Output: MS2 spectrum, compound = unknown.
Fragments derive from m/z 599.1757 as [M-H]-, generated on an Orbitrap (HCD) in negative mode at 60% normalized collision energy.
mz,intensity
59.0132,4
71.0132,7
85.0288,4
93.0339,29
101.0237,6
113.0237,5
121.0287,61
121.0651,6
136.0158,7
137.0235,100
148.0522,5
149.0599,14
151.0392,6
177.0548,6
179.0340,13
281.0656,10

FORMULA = C30H32O13
NAME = mudanpioside C
SMILES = CC12CC3(O)OC(O1)C1(COC(=O)c4ccccc4)C3CC21OC1OC(COC(=O)c2ccc(O)cc2)C(O)C(O)C1O
